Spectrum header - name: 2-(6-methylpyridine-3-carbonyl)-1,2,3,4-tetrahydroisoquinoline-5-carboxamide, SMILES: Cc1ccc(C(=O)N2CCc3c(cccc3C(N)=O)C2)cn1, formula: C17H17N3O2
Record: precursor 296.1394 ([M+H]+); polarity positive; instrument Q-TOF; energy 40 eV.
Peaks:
91.0544 -> I=18 (C7H7+)
92.0498 -> I=30 (C6H6N+)
94.0655 -> I=24 (C6H8N+)
105.0701 -> I=13 (C8H9+)
115.0546 -> I=12 (C9H7+)
117.0703 -> I=15 (C9H9+)
119.0495 -> I=30 (C8H7O+)
120.0451 -> I=54 (C7H6NO+)
122.0604 -> I=100 (C7H8NO+)
133.0654 -> I=7 (C9H9O+)
143.0499 -> I=12 (C10H7O+)
149.0716 -> I=7 (C8H9N2O+)
158.0606 -> I=10 (C10H8NO+)
161.0602 -> I=33
175.0870 -> I=10 (C10H11N2O+)
279.1136 -> I=7 (C17H15N2O2+)
Collision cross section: 167.0
